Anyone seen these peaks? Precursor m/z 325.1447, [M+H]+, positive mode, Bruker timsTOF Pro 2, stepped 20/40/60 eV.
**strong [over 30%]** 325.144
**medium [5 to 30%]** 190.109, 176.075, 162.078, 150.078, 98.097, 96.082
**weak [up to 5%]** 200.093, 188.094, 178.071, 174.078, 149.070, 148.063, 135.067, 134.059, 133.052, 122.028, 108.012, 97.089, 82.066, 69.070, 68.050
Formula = C13H20N6O2S
Smiles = n1cnc2c(cnn2C)c1NCC1CCN(S(C)(=O)=O)CC1
